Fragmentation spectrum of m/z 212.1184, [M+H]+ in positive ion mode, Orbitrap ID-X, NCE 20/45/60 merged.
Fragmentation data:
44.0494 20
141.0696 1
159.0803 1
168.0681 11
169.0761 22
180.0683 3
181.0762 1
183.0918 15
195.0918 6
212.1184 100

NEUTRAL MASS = 211.1109
FORMULA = C13H13N3
PRECURSOR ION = C13H14N3+
CLASS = Benzazepines
GROUPS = secondary amine; benzene ring; piperidine
SMILES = c1cnc2cc3c(cc2n1)C1CNCC3C1
NAME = Varenicline
